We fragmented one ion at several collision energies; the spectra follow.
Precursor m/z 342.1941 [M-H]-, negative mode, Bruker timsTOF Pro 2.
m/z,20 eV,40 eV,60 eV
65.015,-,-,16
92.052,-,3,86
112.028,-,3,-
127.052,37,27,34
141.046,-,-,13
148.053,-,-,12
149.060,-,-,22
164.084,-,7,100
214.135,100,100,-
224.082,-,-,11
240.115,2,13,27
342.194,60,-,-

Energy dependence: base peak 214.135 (C13H16N3-) at low CE -> 164.084 (C8H10N3O-) at high CE.
- Predicted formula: C18H25N5O2
- Structure, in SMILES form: CN(CC(N)=O)CC(=O)Nc1cc(C(C)(C)C)nn1-c1ccccc1
